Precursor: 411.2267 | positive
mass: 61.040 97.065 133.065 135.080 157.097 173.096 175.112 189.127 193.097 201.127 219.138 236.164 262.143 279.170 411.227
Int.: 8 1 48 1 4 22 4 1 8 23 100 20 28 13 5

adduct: [M+H]+
neutral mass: 410.2206
candidate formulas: C14H32Cl2N10 (+1.4 ppm), C18H35ClN2O6 (+2.6 ppm), C24H30N2O4 (-2.8 ppm), C20H34N4OS2 (+4.9 ppm); 40 CHNOPSFCl formulas within 5 ppm
formula: C24H30N2O4
smiles: CCOc1ccc(C2(CNC(=O)NC3CCc4c(O)cccc43)CCOCC2)cc1
instrument: Orbitrap ID-X
collision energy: NCE 20%
